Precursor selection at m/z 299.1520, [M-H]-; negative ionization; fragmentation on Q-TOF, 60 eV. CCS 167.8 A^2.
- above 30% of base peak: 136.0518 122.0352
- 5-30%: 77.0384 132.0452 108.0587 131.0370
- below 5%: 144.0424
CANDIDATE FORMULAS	C16H20N4O2 (+2.2 ppm), C15H25ClN2O2 (-3.9 ppm), C10H22F2N4O4 (-5.4 ppm), C9H25FN6S2 (+8.9 ppm), C13H24N4O2S (-9.1 ppm); 25 CHNOPSFCl formulas within 10 ppm
FORMULA	C16H20N4O2
FRAGMENTS	136.0518 C6H6N3O-; 132.0452 C8H6NO-; 122.0352 C5H4N3O-; 77.0384 C6H5-
NAME	N1-(3,5-dimethyl-1H-pyrazol-4-yl)-N3-propylbenzene-1,3-dicarboxamide
SMILES	CCCNC(=O)c1cccc(C(=O)Nc2c(C)n[nH]c2C)c1
